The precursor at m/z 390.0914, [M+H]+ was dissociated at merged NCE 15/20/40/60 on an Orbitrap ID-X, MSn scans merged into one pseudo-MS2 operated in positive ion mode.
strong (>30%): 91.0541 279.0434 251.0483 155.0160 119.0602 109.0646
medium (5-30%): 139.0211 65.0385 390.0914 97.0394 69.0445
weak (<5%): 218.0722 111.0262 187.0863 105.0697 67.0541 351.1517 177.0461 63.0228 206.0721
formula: C18H16FN3O4S
precursor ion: C18H17FN3O4S+
fragments: 279.0434 C12H11N2O4S+, 251.0483 C11H11N2O3S+, 155.0160 C7H7O2S+, 139.0211 C7H7OS+, 91.0541 C7H7+
smiles: Cc1ccc(S(=O)(=O)n2ccn(CC(=O)Nc3cccc(F)c3)c2=O)cc1
